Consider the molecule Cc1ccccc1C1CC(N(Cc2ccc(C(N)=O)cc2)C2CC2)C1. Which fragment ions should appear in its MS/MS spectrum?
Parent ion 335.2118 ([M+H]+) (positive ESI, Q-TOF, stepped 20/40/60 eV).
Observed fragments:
335.213 100 C22H27N2O+
191.118 21 C11H15N2O+
145.102 79 C11H13+
134.061 22 C8H8NO+
130.078 27 C10H10+
129.070 13 C10H9+
128.062 8 C10H8+
117.070 17 C9H9+
115.055 13 C9H7+
106.066 34 C7H8N+
105.070 33 C8H9+
91.054 11 C7H7+
